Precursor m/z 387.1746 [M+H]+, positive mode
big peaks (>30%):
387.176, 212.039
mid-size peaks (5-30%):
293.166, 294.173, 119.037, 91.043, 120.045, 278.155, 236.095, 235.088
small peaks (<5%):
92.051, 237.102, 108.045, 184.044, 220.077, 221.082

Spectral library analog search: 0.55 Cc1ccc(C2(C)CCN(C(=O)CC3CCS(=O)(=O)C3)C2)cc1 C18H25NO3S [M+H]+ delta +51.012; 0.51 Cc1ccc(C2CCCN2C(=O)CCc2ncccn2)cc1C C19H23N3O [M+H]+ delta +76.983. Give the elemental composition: C21H26N2O3S. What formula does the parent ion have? C21H27N2O3S+. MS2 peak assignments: 294.173 C19H22N2O+; 293.166 C19H21N2O+; 212.039 C9H10NO3S+. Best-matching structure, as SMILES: CCS(=O)(=O)Nc1cccc(C(=O)N2CC(C(C)(C)C)c3ccccc32)c1. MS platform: Bruker timsTOF Pro 2. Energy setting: stepped 20/40/60 eV. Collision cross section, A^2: 191.9.
